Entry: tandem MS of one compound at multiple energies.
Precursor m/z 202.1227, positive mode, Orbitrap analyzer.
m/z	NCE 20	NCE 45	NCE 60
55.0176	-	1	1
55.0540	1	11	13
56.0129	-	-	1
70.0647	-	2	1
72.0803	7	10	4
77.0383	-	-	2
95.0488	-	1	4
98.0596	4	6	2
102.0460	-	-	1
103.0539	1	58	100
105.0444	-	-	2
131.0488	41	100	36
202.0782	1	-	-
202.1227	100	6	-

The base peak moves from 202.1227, C13H16NO+, at the lowest energy to 103.0539, C8H7+, at the highest.
Question: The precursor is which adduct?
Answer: [M+H]+
Question: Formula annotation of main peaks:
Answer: 131.0488 C9H7O+; 103.0539 C8H7+; 55.0540 C4H7+
Question: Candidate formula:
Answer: C13H15NO
Question: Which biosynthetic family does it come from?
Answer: Alkaloids / Lysine alkaloids / Piperidine alkaloids
Question: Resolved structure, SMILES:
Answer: O=C(C=Cc1ccccc1)N1CCCC1
Question: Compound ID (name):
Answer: 1-Cinnamoylpyrrolidine
Question: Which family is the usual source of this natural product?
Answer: Piperaceae
